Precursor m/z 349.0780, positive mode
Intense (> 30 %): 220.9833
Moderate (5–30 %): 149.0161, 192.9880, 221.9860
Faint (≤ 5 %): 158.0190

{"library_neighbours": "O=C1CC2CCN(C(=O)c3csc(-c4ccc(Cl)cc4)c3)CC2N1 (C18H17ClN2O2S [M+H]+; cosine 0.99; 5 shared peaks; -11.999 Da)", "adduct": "[M+H]+", "candidate_formulas": "C17H17ClN2O2S (+2.3 ppm), C13H16O11 (+4.2 ppm), C8H13F4N6O3P (-4.5 ppm), C17H14ClFN2O3 (+8.7 ppm); 115 CHNOPSFCl formulas within 10 ppm", "formula": "C17H17ClN2O2S", "smiles": "CN1CC(NC(=O)c2csc(-c3ccc(Cl)cc3)c2)CCC1=O", "instrument": "Bruker timsTOF Pro 2", "collision_energy": "40 eV", "ccs": "190.5"}
